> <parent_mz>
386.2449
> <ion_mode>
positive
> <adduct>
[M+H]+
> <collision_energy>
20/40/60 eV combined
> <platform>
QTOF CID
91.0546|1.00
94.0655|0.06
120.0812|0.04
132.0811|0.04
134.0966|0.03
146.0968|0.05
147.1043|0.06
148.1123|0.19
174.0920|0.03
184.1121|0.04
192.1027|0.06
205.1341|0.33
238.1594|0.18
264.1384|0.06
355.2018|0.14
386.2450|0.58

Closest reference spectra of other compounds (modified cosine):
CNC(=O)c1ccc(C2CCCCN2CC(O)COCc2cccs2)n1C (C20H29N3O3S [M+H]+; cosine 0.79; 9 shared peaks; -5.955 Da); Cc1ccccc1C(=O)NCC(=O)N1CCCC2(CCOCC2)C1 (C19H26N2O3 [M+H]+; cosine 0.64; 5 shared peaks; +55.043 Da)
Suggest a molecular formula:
C22H31N3O3
Top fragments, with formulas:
355.2018 C21H27N2O3+, 205.1341 C12H17N2O+, 192.1027 C11H14NO2+, 148.1123 C10H14N+, 147.1043 C10H13N+, 146.0968 C10H12N+, 94.0655 C6H8N+, 91.0546 C7H7+
Which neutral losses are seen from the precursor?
CH5N (methylamine) to 355.2018
Top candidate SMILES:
CNC(=O)c1ccc(C2CCCCN2CC(O)COCc2ccccc2)n1C
